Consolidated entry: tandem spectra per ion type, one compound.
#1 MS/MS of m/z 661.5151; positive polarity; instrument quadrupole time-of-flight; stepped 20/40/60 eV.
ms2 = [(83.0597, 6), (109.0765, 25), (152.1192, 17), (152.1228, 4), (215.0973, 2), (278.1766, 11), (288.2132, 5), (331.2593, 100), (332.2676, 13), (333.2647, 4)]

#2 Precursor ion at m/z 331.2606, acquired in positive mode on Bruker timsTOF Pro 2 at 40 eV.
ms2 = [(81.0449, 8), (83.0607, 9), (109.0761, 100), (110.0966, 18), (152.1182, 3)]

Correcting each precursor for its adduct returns 330.2539 from 661.5151 as [2M+H]+, 330.2533 from 331.2606 as [M+H]+.
Which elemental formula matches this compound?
C18H30N6
Give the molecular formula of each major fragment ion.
from the [M+H]+ precursor, 110.0966 C7H12N+; 109.0761 C6H9N2+; 83.0607 C4H7N2+; 81.0449 C4H5N2+
Give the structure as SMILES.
CCn1cc(CN(C)CC2CCCN(C)C2c2cncn2C)cn1
